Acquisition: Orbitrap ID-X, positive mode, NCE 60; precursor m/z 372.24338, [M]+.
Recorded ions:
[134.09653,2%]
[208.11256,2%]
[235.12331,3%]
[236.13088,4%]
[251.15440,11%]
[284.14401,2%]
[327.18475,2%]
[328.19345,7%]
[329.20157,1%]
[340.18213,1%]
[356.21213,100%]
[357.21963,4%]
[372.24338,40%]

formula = C25H30N3+
smiles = CN(C)c1ccc(C(=C2C=CC(=[N+](C)C)C=C2)c2ccc(N(C)C)cc2)cc1
name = Gentian violet cation
